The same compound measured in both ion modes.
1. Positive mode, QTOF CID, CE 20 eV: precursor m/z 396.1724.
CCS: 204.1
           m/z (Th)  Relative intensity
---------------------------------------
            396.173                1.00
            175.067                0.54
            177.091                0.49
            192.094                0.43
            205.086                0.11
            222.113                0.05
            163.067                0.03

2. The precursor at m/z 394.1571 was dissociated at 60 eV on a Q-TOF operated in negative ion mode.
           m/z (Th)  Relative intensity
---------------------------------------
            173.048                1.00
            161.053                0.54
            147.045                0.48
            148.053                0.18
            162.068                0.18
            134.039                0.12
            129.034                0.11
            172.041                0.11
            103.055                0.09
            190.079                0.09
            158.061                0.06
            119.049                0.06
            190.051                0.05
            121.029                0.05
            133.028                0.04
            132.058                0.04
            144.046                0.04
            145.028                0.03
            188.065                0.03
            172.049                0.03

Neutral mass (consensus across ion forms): 395.1651 from 396.1724 as [M+H]+, 395.1644 from 394.1571 as [M-H]-
{"formula": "C22H22FN3O3", "fragments": "from the [M-H]- precursor, 158.061 C10H8NO-, 147.045 C9H7O2-, 129.034 C9H5O-, 119.049 C8H7O-, 103.055 C8H7-", "smiles": "c1cc(-c2c[nH]c(CNC(=O)C3CC3c3cc(OC)ccc3OC)n2)ccc1F", "name": "2-(2,5-dimethoxyphenyl)-N-{[4-(4-fluorophenyl)-1H-imidazol-2-yl]methyl}cyclopropane-1-carboxamide"}
